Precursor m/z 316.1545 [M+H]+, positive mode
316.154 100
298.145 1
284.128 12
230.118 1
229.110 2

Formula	C18H21NO4
Precursor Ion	C18H22NO4+
Fragments	284.128 C17H18NO3+
Neutral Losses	CH4O (methanol) to 284.128
Class	Alkaloids and derivatives > Cephalotaxus alkaloids
Np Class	Alkaloids; Tyrosine alkaloids; Cephalotaxus alkaloids
Name	Cephalotaxine
Smiles	COC1=CC23CCCN2CCc2cc4c(cc2C3C1O)OCO4
Reported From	Cephalotaxus harringtonia, Cephalotaxus fortunei, Cephalotaxus mannii, Cephalotaxus hainanensis
Instrument	Orbitrap ID-X
Collision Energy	NCE 20%
